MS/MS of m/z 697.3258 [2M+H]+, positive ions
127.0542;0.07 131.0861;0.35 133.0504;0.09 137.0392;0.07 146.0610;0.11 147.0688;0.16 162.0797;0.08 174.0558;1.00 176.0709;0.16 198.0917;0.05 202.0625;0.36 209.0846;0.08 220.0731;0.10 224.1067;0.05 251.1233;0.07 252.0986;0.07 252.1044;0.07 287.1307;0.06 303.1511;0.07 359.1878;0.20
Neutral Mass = 348.1586
Formula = C20H20N4O2
Precursor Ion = C40H41N8O4+
Fragments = 287.1307 C18H15N4+; 209.0846 C12H9N4+; 202.0625 C10H8N3O2+; 147.0688 C7H7N4+; 146.0610 C9H8NO+; 133.0504 C6H5N4+; 131.0861 C10H11+; 127.0542 C10H7+
Smiles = COc1cccc(-n2cc(C(=O)N3CCC3Cc3ccccc3)nn2)c1
Name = 4-(2-benzylazetidine-1-carbonyl)-1-(3-methoxyphenyl)-1H-1,2,3-triazole
Instrument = Bruker timsTOF Pro 2
Collision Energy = 60 eV
Ccs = 259.1
